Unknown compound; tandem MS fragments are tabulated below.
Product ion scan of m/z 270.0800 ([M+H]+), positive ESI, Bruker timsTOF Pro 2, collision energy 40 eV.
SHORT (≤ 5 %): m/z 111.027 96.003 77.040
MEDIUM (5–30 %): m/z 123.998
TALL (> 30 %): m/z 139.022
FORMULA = C12H15NO4S
NAME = 4-(5-ethylthiophene-2-carbonyl)morpholine-2-carboxylic acid
SMILES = CCc1ccc(C(=O)N2CCOC(C(=O)O)C2)s1
